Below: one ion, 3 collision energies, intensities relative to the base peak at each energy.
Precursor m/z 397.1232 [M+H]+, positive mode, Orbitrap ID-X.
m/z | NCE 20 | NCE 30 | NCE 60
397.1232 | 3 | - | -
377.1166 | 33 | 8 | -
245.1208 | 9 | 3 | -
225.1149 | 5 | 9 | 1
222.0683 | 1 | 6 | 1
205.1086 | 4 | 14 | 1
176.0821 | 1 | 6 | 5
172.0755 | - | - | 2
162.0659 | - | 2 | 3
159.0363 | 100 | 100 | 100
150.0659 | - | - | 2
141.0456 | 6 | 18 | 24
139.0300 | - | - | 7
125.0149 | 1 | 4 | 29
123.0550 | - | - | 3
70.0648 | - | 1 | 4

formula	C18H19ClF2N4O2
smiles	Cn1cc(C(=O)N2CCN(C(=O)Cc3ccc(Cl)cc3)CC2)c(C(F)F)n1
